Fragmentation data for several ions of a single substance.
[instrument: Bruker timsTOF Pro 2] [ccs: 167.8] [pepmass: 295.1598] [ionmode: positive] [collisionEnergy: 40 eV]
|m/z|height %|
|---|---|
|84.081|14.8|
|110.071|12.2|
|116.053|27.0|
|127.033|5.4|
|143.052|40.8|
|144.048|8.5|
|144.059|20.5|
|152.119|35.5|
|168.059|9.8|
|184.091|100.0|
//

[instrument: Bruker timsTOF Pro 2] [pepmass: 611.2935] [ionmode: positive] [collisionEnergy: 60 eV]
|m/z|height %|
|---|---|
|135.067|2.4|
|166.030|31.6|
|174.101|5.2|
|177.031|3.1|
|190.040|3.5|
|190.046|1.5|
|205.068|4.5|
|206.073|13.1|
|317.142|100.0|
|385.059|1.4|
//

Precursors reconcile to 294.1525 from 295.1598 as [M+H]+; 294.1521 from 611.2935 as [2M+Na]+.
Formula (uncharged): C14H22N4OS
Label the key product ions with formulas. from the [2M+Na]+ precursor, 317.142 C14H22N4NaOS+, 206.073 C8H13N3NaS+, 174.101 C8H13N3Na+, 166.030 C6H9NNaOS+
Structural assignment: O=C1NCCCCC1Sc1nnc(C(C)C)n1C1CC1
